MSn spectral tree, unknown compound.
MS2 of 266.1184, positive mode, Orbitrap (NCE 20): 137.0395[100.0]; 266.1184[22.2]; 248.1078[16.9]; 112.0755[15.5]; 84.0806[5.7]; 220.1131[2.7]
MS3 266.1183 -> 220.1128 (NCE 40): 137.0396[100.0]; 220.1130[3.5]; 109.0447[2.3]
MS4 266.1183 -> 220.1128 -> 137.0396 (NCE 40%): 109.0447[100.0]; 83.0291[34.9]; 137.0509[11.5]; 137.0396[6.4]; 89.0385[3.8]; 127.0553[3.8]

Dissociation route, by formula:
C14H17FNO3+ -(CH2O2)-> C13H15FNO+ -(C5H9N)-> C8H6FO+
Precursor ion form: [M+H]+. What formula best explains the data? C14H16FNO3. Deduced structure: Cc1cc(C(=O)N2CCCC(C(=O)O)C2)ccc1F.
